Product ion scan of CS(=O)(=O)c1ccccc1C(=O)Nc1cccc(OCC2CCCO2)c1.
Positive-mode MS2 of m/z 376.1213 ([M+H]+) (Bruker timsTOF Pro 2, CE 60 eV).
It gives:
(80.026, 15);(81.033, 21) (C5H5O+);(91.054, 13) (C7H7+);(92.026, 12) (C6H4O+);(104.026, 26) (C7H4O+);(109.029, 14);(151.993, 26) (C7H4O2S+);(183.012, 100) (C8H7O3S+)
Ion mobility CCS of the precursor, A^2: 182.5
